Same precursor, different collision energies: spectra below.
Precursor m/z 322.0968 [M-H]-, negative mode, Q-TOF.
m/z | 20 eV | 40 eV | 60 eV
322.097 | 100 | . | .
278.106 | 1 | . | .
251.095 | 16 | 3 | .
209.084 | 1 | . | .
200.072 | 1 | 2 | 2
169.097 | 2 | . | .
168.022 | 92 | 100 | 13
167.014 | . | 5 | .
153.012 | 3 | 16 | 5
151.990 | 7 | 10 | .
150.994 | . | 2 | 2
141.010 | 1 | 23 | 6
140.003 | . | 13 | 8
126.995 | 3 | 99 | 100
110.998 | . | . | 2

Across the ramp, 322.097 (C15H17ClN3O3-) is the base peak at the low end and 126.995 (C6H4ClO-) at the high end.
Q: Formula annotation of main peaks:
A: 251.095 C13H16ClN2O-, 168.022 C8H7ClNO-, 153.012 C8H6ClO-, 151.990 C7H3ClNO-, 126.995 C6H4ClO-
Q: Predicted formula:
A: C15H18ClN3O3
Q: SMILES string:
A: NC1CC(CNC(=O)C(=O)NC2COc3ccc(Cl)cc32)C1
Q: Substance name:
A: N'-(5-chloro-2,3-dihydro-1-benzofuran-3-yl)-N-{[(1s,3s)-3-aminocyclobutyl]methyl}ethanediamide
